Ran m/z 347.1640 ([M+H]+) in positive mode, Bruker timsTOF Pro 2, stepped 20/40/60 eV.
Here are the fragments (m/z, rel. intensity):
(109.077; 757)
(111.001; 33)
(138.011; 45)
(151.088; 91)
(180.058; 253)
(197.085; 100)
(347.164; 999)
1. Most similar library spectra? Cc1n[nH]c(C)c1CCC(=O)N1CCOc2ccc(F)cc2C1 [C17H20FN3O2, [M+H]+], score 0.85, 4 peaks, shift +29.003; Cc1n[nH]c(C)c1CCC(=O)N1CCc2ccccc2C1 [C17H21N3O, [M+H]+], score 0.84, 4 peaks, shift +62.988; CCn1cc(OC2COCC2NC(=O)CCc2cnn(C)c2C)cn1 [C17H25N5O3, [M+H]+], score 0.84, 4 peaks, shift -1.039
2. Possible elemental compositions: C23H22O3 (-0.5 ppm), C18H23ClN4O (+2.0 ppm), C10H27ClN6O3S (+3.9 ppm), C17H24F2O5 (-7.1 ppm); 65 CHNOPSFCl formulas within 10 ppm
3. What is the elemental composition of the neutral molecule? C18H23ClN4O
4. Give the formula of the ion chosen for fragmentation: C18H24ClN4O+
5. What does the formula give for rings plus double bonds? 9
6. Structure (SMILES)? Cc1c(CCC(=O)NC2CCN(c3cccc(Cl)c3)C2)cnn1C
